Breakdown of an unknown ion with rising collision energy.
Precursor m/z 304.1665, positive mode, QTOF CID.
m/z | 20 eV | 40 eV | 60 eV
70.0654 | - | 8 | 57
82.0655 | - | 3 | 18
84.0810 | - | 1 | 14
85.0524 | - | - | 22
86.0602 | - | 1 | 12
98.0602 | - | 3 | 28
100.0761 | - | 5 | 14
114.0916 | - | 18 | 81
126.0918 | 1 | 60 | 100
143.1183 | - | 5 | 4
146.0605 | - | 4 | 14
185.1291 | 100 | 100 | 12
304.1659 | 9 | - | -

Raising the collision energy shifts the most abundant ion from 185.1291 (C9H17N2O2+) to 126.0918 (C7H12NO+).
Which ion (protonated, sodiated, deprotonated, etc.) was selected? [M+H]+. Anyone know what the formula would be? C16H21N3O3. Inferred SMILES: CC(=O)NCC1CN(C(C)c2nc3ccccc3o2)CCO1.
